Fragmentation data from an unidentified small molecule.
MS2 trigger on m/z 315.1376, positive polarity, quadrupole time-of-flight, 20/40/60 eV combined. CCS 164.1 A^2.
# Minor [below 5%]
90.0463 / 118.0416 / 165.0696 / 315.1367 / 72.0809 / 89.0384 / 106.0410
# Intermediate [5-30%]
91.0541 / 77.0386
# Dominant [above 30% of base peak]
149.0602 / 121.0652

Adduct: [M+H]+
Formula: C14H22N2O4S
Smiles: CCN(CC)S(=O)(=O)N(C)Cc1ccc(C(=O)OC)cc1
Name: methyl 4-{[(diethylsulfamoyl)(methyl)amino]methyl}benzoate
